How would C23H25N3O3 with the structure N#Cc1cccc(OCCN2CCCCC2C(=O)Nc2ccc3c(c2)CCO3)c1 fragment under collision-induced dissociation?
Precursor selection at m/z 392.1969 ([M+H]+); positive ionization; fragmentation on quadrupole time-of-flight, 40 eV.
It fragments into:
229.1343 = 1.000
111.1045 = 0.074
83.0730 = 0.057
